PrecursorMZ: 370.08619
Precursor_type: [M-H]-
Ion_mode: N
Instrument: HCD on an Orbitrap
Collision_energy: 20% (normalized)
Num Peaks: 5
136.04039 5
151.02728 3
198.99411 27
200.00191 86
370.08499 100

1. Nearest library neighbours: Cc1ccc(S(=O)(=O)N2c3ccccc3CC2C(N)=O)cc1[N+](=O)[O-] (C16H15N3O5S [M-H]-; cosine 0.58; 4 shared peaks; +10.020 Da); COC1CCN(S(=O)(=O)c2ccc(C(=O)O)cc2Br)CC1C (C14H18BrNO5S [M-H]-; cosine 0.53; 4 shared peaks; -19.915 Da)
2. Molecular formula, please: C18H17N3O4S
3. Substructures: amide; phenol; aniline nitrogen; sulfonamide; benzene ring; indole
4. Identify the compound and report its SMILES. C1CC1c1cc2ccc(NS(=O)(=O)c3ccc(O)c(C(N)=O)c3)cc2[nH]1
5. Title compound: CD73-IN-1
